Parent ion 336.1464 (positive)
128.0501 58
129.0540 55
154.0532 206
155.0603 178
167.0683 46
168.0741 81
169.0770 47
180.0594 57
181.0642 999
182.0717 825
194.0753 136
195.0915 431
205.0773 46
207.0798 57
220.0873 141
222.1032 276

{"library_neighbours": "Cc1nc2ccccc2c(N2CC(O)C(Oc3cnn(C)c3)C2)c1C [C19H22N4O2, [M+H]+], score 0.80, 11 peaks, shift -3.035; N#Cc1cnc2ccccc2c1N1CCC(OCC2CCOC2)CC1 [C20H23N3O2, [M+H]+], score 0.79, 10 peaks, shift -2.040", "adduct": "[M+H]+", "candidate_formulas": "C11H23F2NO8 (-0.1 ppm), C18H17N5O2 (+2.7 ppm), C15H21ClF3N3 (+4.5 ppm); 49 CHNOPSFCl formulas within 10 ppm", "formula": "C18H17N5O2", "fragments": "222.1032 C14H12N3+, 195.0915 C13H11N2+, 182.0717 C11H8N3+", "rdbe": "13", "groups": "alcohol, nitrile, benzene ring, pyridine, pyrrolidine, pyrazole", "smiles": "c1c(OC2CN(c3c(C#N)cnc4ccccc34)CC2O)cnn1C", "instrument": "Bruker timsTOF Pro 2", "collision_energy": "60 eV", "ccs": "182.6"}
